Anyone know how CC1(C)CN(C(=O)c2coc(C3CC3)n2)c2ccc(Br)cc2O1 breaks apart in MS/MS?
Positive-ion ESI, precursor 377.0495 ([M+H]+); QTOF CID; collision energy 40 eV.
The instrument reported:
| m/z | rel. int. | ion |
|---|---|---|
| 80.050 | 7 | C5H6N+ |
| 108.045 | 7 | C6H6NO+ |
| 136.040 | 100 | C7H6NO2+ |
| 154.051 | 6 |  |
| 230.105 | 3 | C13H14N2O2+ |
| 255.076 | 3 | C14H11N2O3+ |
| 298.131 | 3 | C17H18N2O3+ |
